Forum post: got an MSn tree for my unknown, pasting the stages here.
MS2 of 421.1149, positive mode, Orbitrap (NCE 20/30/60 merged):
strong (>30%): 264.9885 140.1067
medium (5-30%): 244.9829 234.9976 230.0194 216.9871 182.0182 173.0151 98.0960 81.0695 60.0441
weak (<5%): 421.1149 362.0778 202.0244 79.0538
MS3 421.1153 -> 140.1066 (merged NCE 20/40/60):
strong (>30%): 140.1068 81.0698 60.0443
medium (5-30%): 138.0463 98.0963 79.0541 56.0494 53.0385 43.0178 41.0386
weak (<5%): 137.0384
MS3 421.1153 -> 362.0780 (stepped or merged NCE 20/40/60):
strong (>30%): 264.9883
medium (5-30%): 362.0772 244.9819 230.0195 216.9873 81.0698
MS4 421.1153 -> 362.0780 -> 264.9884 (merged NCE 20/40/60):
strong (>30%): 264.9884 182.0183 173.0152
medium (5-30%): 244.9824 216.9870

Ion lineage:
C21H23ClFN2O2S+ -(C13H9ClFNOS)-> C8H14NO+
C21H23ClFN2O2S+ -(C2H5NO)-> C19H18ClFNOS+ -(C6H11N)-> C13H7ClFOS+
Adduct: [M+H]+
Formula: C21H22ClFN2O2S
Smiles: CC(=O)NC1CCC(NC(=O)c2c(F)cccc2Sc2ccc(Cl)cc2)CC1
Name: 2-[(4-chlorophenyl)sulfanyl]-N-(4-acetamidocyclohexyl)-6-fluorobenzamide
